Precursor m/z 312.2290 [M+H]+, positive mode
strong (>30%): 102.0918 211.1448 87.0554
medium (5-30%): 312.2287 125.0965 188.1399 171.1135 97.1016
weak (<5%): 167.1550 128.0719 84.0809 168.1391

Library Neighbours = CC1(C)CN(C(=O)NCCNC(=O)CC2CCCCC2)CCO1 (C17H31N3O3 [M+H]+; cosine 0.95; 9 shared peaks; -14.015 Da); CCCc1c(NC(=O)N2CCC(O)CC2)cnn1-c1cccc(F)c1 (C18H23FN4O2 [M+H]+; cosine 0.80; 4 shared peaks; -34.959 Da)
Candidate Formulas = C9H29N9OS (+0.5 ppm), C16H29N3O3 (+2.7 ppm), C14H26FN7 (-5.3 ppm); 11 CHNOPSFCl formulas within 10 ppm
Formula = C16H29N3O3
Fragments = 211.1448 C11H19N2O2+, 188.1399 C8H18N3O2+, 171.1135 C8H15N2O2+, 167.1550 C10H19N2+, 125.0965 C8H13O+, 102.0918 C5H12NO+, 97.1016 C7H13+, 87.0554 C3H7N2O+
Smiles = CC1CN(C(=O)NCCNC(=O)CC2CCCCC2)CCO1
Name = 2-cyclohexyl-N-{2-[(2-methylmorpholine-4-carbonyl)amino]ethyl}acetamide
Instrument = Bruker timsTOF Pro 2
Collision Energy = 20 eV
Ccs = 185.0
